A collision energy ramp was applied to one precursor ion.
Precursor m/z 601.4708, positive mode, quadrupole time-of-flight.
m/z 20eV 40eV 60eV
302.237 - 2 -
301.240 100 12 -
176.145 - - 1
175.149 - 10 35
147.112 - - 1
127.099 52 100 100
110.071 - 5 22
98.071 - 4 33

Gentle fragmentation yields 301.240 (C18H29N4+) as the main ion, while stronger fragmentation makes 127.099 (C5H11N4+) the main ion.
{"adduct": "[2M+H]+", "formula": "C18H28N4", "smiles": "Cc1nnc(CNC(C)(C)c2ccc(C(C)(C)C)cc2)n1C"}
